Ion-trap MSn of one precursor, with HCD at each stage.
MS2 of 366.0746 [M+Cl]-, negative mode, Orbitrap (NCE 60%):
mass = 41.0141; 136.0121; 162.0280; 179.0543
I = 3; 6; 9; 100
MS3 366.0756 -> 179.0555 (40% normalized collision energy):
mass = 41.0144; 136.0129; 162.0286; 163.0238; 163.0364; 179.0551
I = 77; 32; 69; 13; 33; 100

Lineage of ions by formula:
C13H13ClF4N5O- -(C8H7ClFNO)-> C5H6F3N4-
Formula	C13H13F4N5O
Smiles	Cc1cccc(NC(=O)NC(C)c2nc(C(F)(F)F)n[nH]2)c1F
